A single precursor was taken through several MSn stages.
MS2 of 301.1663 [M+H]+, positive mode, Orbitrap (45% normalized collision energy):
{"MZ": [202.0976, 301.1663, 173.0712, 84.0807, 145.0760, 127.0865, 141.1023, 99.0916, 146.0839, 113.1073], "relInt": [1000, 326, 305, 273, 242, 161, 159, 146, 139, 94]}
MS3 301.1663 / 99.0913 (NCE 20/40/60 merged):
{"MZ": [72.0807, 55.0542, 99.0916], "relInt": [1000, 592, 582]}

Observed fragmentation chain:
C16H21N4O2+, minus C11H10N2O2 gives C5H11N2+
Molecular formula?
C16H20N4O2
Give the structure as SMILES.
Cc1nc2ccccc2n1CC(=O)N1CC(=O)NCC1(C)C
